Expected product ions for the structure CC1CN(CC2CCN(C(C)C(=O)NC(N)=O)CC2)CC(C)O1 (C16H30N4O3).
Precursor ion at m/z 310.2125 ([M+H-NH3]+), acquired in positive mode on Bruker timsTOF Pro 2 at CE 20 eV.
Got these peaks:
abundant: 195.1135 [C10H15N2O2+]
less abundant: 124.1128 [C8H14N+] / 239.2123 [C14H27N2O+] / 310.2118 [C16H28N3O3+]
low abundance: 126.1283 [C8H16N+]
CCS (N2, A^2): 169.8
